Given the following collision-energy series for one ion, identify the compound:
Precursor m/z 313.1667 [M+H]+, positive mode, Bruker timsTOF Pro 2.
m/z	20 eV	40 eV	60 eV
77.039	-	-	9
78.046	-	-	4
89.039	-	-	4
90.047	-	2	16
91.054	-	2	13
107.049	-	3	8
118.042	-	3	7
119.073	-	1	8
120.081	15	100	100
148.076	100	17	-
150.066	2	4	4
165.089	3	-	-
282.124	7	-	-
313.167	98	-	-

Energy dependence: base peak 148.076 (C9H10NO+) at low CE -> 120.081 (C8H10N+) at high CE.
Fragments: 148.076 C9H10NO+; 120.081 C8H10N+; 91.054 C7H7+; 90.047 C7H6+
Formula: C17H20N4O2
Name: 4-{[cyclopropyl(4-methoxypyrimidin-2-yl)amino]methyl}-N-methylbenzamide
Smiles: CNC(=O)c1ccc(CN(c2nccc(OC)n2)C2CC2)cc1
